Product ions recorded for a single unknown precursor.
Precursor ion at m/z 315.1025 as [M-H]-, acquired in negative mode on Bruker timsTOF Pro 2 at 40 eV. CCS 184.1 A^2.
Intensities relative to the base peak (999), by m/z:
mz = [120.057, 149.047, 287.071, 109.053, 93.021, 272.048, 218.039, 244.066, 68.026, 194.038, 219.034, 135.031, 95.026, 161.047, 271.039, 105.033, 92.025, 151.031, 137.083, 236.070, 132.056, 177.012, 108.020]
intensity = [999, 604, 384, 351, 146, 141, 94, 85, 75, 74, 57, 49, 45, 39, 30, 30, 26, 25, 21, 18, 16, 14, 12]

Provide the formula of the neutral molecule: C16H17ClN4O. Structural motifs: amide, benzene ring, aryl chloride. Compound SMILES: O=C(NC1(c2nnc[nH]2)CCC1)C1CC1c1cccc(Cl)c1.
